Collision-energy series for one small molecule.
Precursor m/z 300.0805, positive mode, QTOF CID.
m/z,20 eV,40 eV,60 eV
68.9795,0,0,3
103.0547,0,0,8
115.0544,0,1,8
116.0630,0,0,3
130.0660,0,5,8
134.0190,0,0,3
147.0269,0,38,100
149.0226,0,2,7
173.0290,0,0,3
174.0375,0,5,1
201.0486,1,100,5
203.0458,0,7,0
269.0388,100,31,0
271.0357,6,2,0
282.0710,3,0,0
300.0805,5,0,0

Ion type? [M+H]+. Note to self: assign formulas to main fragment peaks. 269.0388 C14H9N2O2S+. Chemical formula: C15H13N3O2S. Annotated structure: c1cccc(Cc2cn3c(=O)c(C(=O)NC)cnc3s2)c1.
